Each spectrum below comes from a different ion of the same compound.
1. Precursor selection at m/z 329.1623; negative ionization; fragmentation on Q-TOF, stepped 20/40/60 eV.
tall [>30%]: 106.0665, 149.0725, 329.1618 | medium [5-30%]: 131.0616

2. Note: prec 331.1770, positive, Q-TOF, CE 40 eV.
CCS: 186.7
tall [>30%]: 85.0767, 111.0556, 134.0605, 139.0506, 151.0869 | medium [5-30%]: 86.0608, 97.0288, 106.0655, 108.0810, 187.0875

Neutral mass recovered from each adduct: 330.1696 from 329.1623 as [M-H]-; 330.1697 from 331.1770 as [M+H]+.
1. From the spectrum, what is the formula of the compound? C17H22N4O3
2. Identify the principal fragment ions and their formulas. from the [M+H]+ precursor, 151.0869 C8H11N2O+; 139.0506 C6H7N2O2+; 134.0605 C8H8NO+; 111.0556 C5H7N2O+; 85.0767 C4H9N2+
3. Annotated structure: Cc1cc(NC(=O)CCCc2nc(CCC)no2)ccc1C(N)=O
